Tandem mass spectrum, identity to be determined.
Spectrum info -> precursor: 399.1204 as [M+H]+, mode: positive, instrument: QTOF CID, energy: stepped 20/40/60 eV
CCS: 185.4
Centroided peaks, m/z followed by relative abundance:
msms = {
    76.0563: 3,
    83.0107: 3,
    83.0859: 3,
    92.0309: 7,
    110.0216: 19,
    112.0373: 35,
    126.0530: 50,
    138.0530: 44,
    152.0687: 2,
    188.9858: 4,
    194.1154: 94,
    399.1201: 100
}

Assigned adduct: [M+H]+. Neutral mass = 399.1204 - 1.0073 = 398.1131 Da.
Mass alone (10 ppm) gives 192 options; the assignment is C15H21F3N2O5S, error +2.0 ppm, RDBE 5.
Consistent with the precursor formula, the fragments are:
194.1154 C9H15F3N+, loss of C6H7NO5S
188.9858 C6H5O5S+, loss of C9H17F3N2
138.0530 C5H7F3N+, loss of C10H15NO5S
126.0530 C4H7F3N+, loss of C11H15NO5S
112.0373 C3H5F3N+, loss of C12H17NO5S
110.0216 C3H3F3N+, loss of C12H19NO5S
92.0309 C3H4F2N+, loss of C12H18FNO5S
83.0859 C6H11+, loss of C9H11F3N2O5S
Bond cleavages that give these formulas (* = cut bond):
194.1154 *C(C)C1CCN(CC(F)(F)F)CC1
188.9858 *S(=O)(=O)c1cc(C(=O)OC)co1
Confirmed: C(=O)(OC)c1coc(S(=O)(=O)NC(C)C2CCN(CC(F)(F)F)CC2)c1 (C15H21F3N2O5S).
